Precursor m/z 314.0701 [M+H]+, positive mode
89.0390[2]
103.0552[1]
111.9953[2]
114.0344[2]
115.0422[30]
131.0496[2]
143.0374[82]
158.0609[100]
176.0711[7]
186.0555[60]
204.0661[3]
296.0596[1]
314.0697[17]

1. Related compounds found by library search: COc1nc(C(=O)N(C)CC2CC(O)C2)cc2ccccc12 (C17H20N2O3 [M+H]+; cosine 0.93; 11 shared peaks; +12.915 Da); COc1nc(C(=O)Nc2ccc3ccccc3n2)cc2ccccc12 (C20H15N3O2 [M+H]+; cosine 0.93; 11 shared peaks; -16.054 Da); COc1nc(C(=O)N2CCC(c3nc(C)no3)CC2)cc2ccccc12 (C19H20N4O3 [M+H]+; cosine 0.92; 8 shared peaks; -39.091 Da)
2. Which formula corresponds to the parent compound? C16H12ClN3O2
3. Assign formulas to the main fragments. 186.0555 C11H8NO2+; 158.0609 C10H8NO+; 115.0422 C8H5N+
4. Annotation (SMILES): O=C(Nc1cc(Cl)ccn1)c1cc2ccccc2c(OC)n1
5. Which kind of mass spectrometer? Bruker timsTOF Pro 2
6. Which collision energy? stepped 20/40/60 eV
7. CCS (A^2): 170.2
